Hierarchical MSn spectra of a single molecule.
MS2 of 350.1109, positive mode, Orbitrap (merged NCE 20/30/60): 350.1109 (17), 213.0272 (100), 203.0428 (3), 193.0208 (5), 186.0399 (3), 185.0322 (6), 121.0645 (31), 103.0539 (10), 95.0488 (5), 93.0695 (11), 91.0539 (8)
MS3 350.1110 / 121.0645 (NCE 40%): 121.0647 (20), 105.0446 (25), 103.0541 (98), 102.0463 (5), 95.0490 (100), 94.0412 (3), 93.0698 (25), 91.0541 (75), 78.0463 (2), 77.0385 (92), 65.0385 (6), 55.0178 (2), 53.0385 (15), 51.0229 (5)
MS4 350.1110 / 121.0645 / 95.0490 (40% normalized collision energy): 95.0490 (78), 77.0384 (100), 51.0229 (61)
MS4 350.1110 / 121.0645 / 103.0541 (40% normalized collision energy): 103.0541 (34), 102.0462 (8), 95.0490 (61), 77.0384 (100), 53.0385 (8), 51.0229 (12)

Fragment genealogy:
C17H15F3N3O2+, minus C9H6F3N3O gives C8H9O+, minus C2H2 gives C6H7O+
C17H15F3N3O2+, minus C9H6F3N3O gives C8H9O+, minus H2O gives C8H7+
ADDUCT: [M+H]+
FORMULA: C17H14F3N3O2
SMILES: C(CNC(=O)c1ccc2nc(C(F)(F)F)[nH]c2c1)c1ccc(O)cc1
NAME: N-[2-(4-hydroxyphenyl)ethyl]-2-(trifluoromethyl)-1H-benzimidazole-6-carboxamide
